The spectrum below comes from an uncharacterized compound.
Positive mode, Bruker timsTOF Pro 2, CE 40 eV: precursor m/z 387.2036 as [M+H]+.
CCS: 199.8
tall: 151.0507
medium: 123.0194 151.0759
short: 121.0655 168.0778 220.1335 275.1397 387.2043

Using [M+H]+, the arithmetic 387.2036 - 1.0073 gives 386.1963 Da for M.
With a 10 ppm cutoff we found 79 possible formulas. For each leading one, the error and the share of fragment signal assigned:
C13H26N10O2S +0.6 ppm, 100%
C20H26N4O4 +2.4 ppm, 100%
C18H23FN8O -4.0 ppm, 100%
Rather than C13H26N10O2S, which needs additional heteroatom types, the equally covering C20H26N4O4 is selected (+2.4 ppm, RDBE 10).
Assign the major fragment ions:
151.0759 C9H11O2+, loss of C11H16N4O2
151.0507 C7H7N2O2+, loss of C13H20N2O2
123.0194 C5H3N2O2+, loss of C15H24N2O2
Cleavage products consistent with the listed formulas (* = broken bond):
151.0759 *Cc1cc(OC)cc(OC)c1
151.0507 *C(=O)c1cnn2c1OCCC2
Compound: COc1cc(CN2CCC(NC(=O)c3cnn4c3OCCC4)C2)cc(OC)c1; Formula: C20H26N4O4
